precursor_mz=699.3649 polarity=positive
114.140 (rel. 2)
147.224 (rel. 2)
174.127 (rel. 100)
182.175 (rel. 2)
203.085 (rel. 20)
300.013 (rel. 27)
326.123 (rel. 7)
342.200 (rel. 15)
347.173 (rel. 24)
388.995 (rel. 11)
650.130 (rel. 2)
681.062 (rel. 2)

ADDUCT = [2M+H]+
FORMULA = C21H23N3O2
GROUPS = methoxy, aniline nitrogen, benzene ring
SMILES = COc1ccc(-c2nnc(C(C)Nc3cccc4c3CCCC4)o2)cc1
INSTRUMENT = Bruker timsTOF Pro 2
COLLISION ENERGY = 40 eV
CCS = 252.8
